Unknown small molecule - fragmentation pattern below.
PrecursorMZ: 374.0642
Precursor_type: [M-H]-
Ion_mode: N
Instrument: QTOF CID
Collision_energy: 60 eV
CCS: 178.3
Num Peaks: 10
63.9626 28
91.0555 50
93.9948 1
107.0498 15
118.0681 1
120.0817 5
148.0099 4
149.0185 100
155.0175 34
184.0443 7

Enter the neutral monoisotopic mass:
375.0711
Any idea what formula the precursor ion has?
C17H16N3O3S2-
Assigned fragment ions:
184.0443 C8H10NO2S-; 155.0175 C7H7O2S-; 149.0185 C7H5N2S-; 91.0555 C7H7-; 63.9626 O2S-
Any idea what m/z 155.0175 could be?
C7H7O2S-
Precursor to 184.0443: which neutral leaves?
C9H6N2OS
Which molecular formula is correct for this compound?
C17H17N3O3S2
Q: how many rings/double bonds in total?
11
Which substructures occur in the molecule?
amide, sulfonamide, benzene ring, thiazole
Resolved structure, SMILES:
Cc1ccc(S(=O)(=O)N(C)CC(=O)Nc2nc3ccccc3s2)cc1
